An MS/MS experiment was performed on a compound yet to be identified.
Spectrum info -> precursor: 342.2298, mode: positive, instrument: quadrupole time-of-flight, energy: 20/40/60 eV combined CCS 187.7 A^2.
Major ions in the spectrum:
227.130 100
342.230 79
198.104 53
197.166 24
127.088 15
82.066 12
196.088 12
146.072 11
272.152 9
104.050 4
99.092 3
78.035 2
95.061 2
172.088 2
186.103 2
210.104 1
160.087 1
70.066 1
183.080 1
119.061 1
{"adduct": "[M+H]+", "neutral_mass": "341.2216", "precursor_ion": "C19H28N5O+", "fragments": "272.152 C14H18N5O+; 227.130 C13H15N4+; 198.104 C12H12N3+; 197.166 C11H21N2O+; 196.088 C12H10N3+; 146.072 C8H8N3+; 127.088 C6H11N2O+; 82.066 C5H8N+", "formula": "C19H27N5O", "rdbe": "9", "groups": "amide, tertiary amine, benzene ring, pyrrolidine", "smiles": "CCC(C)(C)NC(=O)CN1CCCC1c1nc(-c2ccccc2)n[nH]1"}
